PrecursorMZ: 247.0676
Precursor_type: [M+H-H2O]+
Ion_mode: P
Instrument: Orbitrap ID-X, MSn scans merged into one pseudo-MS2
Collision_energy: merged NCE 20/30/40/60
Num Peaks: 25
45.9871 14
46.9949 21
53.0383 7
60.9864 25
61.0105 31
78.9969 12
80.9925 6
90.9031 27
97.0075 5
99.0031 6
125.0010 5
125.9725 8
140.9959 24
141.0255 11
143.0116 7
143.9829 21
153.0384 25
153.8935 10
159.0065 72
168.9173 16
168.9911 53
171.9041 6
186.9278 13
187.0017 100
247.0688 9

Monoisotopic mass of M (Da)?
264.0710
Which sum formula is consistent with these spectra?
C13H10F2N2O2
Formula, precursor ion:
C13H9F2N2O+
Putative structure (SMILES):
O=C(O)c1nn(-c2ccc(F)c(F)c2)c2c1CCC2
